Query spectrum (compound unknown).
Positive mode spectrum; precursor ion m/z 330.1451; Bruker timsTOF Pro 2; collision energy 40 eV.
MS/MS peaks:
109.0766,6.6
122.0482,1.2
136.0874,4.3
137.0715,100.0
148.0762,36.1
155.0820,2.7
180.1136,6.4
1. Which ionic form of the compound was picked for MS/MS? [M+H]+
2. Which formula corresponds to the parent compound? C17H19N3O4
3. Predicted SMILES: CC(C)c1nc(C(=O)N2CCOc3ccccc3C2C(=O)O)c[nH]1
